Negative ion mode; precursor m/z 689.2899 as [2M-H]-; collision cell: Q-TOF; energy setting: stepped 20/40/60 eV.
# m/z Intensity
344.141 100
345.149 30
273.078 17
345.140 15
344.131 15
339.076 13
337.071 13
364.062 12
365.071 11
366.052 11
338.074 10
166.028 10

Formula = C18H20FN3O3
Precursor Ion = C36H39F2N6O6-
Fragments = 344.141 C18H19FN3O3-
